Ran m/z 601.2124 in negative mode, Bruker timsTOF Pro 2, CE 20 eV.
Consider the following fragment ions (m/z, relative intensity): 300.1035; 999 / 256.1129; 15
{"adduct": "[2M-H]-", "neutral_mass": "301.1096", "formula": "C12H19N3O4S", "precursor_ion": "C24H37N6O8S2-"}
